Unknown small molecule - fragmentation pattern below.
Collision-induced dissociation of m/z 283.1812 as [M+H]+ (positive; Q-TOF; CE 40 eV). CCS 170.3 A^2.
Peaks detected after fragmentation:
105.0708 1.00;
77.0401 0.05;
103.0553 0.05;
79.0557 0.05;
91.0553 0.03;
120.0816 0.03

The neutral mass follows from [M+H]+ as 283.1812 - 1.0073 = 282.1739 Da.
Formula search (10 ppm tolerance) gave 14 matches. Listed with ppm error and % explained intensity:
C15H23FN2O2 -1.5 ppm, 100%
C18H22N2O +2.5 ppm, 100%
C11H19FN8 +8.0 ppm, 100%
C15H26N2OS -9.4 ppm, 100%
C11H19FN8 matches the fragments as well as C18H22N2O; still, the formula is C18H22N2O (+2.5 ppm, RDBE 9).
Can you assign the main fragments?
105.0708 C8H9+, loss of C10H14N2O
103.0553 C8H7+, loss of C10H16N2O
79.0557 C6H7+, loss of C12H16N2O
77.0401 C6H5+, loss of C12H18N2O; phenyl
Likely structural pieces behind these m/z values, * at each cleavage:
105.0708 *Cc1ccccc1C
103.0553 *Cc1ccccc1C
79.0557 *c1ccccc1
77.0401 *c1ccccc1
Note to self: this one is Cc1ccccc1CN(C)C(=O)C(CN)c1ccccc1, C18H22N2O.
